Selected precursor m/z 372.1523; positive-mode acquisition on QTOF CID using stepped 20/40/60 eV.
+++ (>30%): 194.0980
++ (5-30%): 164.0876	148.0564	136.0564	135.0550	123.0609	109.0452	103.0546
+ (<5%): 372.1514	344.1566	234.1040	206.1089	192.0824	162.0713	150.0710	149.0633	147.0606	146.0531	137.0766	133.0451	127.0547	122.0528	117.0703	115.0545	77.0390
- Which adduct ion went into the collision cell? [M+H]+
- what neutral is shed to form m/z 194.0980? C9H7FN2O
- Key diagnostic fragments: 109.0452 = fluorobenzyl
- Candidate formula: C20H19F2N3O2
- Rings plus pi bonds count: 12
- Tentative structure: Cc1ccc(-c2noc(CN3CCOC(c4ccc(F)cc4)C3)n2)cc1F
- What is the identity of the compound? 4-{[3-(3-fluoro-4-methylphenyl)-1,2,4-oxadiazol-5-yl]methyl}-2-(4-fluorophenyl)morpholine
